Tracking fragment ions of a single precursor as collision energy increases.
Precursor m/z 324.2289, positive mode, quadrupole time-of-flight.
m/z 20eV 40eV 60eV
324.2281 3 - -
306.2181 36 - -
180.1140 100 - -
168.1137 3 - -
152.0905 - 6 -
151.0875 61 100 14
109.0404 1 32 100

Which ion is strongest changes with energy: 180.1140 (C9H14N3O+) at the low end, 109.0404 (C5H5N2O+) at the high end.
Determine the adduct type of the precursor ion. [M+H]+. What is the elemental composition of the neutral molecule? C17H29N3O3. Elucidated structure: Cc1cc(C(=O)NCC(C)(C)C2(O)CCOCC2)nn1C(C)C.
